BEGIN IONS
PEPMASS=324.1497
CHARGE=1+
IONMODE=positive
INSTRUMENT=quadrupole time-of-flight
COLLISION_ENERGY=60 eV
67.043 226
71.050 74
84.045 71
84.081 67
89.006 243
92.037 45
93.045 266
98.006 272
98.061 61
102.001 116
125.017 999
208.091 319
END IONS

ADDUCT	[M+H]+
FORMULA	C14H21N5O2S
RDBE	7
SMILES	COC1CC(c2nnc(C)o2)N(c2nc(C(C)(C)C)ns2)C1
